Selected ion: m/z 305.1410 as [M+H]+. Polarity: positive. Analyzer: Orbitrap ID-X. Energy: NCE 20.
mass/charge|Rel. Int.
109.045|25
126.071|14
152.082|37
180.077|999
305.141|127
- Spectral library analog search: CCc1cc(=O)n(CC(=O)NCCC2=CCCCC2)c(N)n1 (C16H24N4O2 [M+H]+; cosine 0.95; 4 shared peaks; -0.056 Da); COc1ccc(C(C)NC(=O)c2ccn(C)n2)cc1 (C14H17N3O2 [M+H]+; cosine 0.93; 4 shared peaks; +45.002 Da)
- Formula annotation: C15H17FN4O2
- Which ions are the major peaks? 180.077 C8H10N3O2+; 152.082 C7H10N3O+
- Are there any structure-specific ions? 109.045 = fluorobenzyl
- Index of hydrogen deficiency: 9
- Which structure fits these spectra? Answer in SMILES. Cc1nc(N)n(CC(=O)NCc2ccc(F)cc2)c(=O)c1C
